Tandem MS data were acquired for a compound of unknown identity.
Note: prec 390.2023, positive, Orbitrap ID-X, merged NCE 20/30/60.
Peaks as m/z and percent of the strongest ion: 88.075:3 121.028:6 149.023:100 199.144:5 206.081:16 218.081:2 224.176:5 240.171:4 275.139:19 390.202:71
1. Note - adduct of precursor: [M+H]+
2. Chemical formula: C20H27N3O5
3. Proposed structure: COCCN1CCC(N2CCCN(C(=O)c3ccc4c(c3)OCO4)CC2)C1=O
4. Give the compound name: 3-[4-(2H-1,3-BENZODIOXOLE-5-CARBONYL)-1,4-DIAZEPAN-1-YL]-1-(2-METHOXYETHYL)PYRROLIDIN-2-ONE
